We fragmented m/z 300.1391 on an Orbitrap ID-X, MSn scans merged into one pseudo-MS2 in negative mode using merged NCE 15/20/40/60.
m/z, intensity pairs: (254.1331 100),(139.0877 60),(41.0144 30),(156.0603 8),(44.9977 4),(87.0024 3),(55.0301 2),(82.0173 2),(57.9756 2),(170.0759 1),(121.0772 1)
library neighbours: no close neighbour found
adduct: [M+HCOO]-
formula: C12H21N3OS
fragments: 254.1331 C12H20N3OS-, 156.0603 C6H10N3S-
neutral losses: CH2O2 (formic acid from the adduct) to 254.1331
smiles: CC(C)(C)c1nsc(NCC2(O)CCCC2)n1
